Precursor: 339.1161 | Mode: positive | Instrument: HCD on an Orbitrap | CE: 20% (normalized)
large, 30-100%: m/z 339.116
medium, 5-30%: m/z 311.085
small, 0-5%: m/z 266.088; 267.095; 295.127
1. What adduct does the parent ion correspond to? [M+H]+
2. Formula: C19H18N2O2S
3. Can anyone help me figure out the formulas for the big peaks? 311.085 C17H15N2O2S+, 266.088 C16H14N2S+
4. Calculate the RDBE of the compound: 12
5. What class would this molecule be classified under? Organic nitrogen compounds > Organonitrogen compounds > Amines
6. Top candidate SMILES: CCOC(=O)c1ccc(N(C)c2csc(-c3ccccc3)n2)cc1
7. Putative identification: Neuropathiazol
